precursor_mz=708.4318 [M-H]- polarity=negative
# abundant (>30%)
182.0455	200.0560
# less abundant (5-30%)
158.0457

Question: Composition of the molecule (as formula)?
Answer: C38H63NO11
Question: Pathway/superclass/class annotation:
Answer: Terpenoids; Triterpenoids; Lanostane, Tirucallane and Euphane triterpenoids
Question: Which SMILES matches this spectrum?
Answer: CC(O)(CC(=O)NCC(=O)O)CC(=O)OC1C(O)CC2(C)C3=C(CCC2C1(C)C)C1(C)CCC(C(CO)CCC(O)C(C)(C)O)C1(C)C(O)C3
Question: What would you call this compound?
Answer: Fasciculic acid C
Question: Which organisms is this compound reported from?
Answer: Hypholoma fasciculare
Question: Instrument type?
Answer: Orbitrap ID-X
Question: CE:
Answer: NCE 20%
